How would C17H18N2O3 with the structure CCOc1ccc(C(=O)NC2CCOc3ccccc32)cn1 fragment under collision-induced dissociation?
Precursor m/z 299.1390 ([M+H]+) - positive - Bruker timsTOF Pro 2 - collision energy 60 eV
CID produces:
m/z|rel. int. (%)|label
78.034|100|C5H4N+
121.040|55|C6H5N2O+
139.051|48|C6H7N2O2+
94.029|29|C5H4NO+
105.070|20|C8H9+
122.024|10|C6H4NO2+
77.039|6|C6H5+
79.054|6|C6H7+
103.054|6|C8H7+
133.065|4|C9H9O+
96.044|4|C5H6NO+
70.029|4|C3H4NO+
Ion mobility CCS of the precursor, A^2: 178.4
